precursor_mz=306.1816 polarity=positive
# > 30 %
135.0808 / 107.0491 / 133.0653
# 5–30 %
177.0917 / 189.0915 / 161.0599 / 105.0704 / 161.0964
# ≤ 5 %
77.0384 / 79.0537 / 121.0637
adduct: [M+H]+
formula: C16H23N3O3
groups: amide, urea, benzene ring
smiles: CCOc1ccc(CC(CNC(=O)NC2CC2)C(N)=O)cc1
instrument: Bruker timsTOF Pro 2
collision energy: 40 eV
ccs: 175.7
